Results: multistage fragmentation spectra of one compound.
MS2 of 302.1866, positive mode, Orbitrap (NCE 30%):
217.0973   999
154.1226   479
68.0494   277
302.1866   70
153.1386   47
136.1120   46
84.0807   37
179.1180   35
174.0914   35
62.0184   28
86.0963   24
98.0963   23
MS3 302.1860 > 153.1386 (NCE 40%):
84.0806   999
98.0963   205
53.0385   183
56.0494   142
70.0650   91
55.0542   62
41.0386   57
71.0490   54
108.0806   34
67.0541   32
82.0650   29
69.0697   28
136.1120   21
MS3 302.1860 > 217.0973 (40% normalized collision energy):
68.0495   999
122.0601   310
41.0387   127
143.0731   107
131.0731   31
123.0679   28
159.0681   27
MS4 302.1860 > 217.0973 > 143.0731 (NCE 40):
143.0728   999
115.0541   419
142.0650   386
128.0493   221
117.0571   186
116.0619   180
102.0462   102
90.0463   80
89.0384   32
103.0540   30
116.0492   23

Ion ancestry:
C17H24N3O2+ -(C8H7NO2)-> C9H17N2+
C17H24N3O2+ -(C5H11N)-> C12H13N2O2+
Adduct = [M+H]+
Formula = C17H23N3O2
Smiles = c1(OC)ccc(NC(=O)NCC#CCN2CCCCC2)cc1
